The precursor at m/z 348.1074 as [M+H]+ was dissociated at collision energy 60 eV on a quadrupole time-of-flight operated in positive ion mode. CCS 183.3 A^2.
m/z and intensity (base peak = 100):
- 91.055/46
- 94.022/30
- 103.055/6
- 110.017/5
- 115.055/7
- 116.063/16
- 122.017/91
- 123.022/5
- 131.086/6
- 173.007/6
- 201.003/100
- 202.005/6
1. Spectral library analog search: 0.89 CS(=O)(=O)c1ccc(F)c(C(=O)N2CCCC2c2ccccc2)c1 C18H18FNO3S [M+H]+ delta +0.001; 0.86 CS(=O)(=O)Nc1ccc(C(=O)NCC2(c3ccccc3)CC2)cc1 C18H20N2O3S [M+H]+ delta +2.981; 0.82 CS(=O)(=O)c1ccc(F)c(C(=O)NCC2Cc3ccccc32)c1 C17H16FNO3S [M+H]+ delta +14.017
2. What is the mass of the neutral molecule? 347.0991
3. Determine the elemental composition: C18H18FNO3S
4. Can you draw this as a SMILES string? CS(=O)(=O)c1ccc(F)c(C(=O)N2CCC(c3ccccc3)C2)c1
5. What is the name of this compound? 1-(2-fluoro-5-methanesulfonylbenzoyl)-3-phenylpyrrolidine
